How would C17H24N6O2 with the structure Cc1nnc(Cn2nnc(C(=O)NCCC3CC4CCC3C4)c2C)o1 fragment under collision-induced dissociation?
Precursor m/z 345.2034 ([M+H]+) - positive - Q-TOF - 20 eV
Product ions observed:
<pre>
mass=81.070;height=124 C6H9+
mass=82.065;height=29 C5H8N+
mass=95.086;height=27 C7H11+
mass=109.040;height=344 C5H5N2O+
mass=123.118;height=104 C9H15+
mass=139.051;height=24
mass=140.083;height=214
mass=140.144;height=91 C9H18N+
mass=150.065;height=46
mass=152.082;height=38 C7H10N3O+
mass=154.062;height=77
mass=168.078;height=45
mass=178.061;height=97
mass=205.171;height=58
mass=233.165;height=91
mass=247.180;height=32
mass=248.177;height=98
mass=276.171;height=999
mass=317.198;height=380
mass=345.204;height=363 C17H25N6O2+
</pre>
CCS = 192.9
